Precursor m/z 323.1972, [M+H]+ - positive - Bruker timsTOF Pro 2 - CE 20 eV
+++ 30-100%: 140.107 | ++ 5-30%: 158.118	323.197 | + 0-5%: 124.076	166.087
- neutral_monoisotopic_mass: 322.1893
- Formulas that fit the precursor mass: C17H26N2O4 (+2.1 ppm), C15H28F2N2OS (+2.7 ppm), C10H23FN8O3 (+6.9 ppm); 23 CHNOPSFCl formulas within 10 ppm
- Chemical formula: C17H26N2O4
- PRECURSOR_FORMULA: C17H27N2O4+
- Peak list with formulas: 158.118 C8H16NO2+; 140.107 C8H14NO+; 124.076 C7H10NO+
- Structure, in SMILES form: Cc1noc(C)c1C(C)CC(=O)N1CCCCC1CCC(=O)O
- Title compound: 3-{1-[3-(3,5-dimethyl-1,2-oxazol-4-yl)butanoyl]piperidin-2-yl}propanoic acid
